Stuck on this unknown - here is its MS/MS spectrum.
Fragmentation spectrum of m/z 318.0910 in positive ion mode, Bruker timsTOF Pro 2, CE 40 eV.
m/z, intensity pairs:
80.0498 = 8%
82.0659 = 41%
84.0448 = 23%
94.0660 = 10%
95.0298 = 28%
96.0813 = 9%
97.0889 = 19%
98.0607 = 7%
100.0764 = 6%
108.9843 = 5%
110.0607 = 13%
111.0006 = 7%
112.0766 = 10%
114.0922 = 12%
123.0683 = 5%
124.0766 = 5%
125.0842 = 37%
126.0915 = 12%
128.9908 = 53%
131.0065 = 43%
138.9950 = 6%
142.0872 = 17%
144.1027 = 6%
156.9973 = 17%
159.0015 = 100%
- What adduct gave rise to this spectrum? [M+H]+
- Which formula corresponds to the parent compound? C14H17ClFNO4
- Functional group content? amide; alcohol; methoxy; benzene ring; pyrrolidine; aryl fluoride; aryl chloride
- Deduced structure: COC1CC(CO)N(C(=O)COc2ccc(F)c(Cl)c2)C1
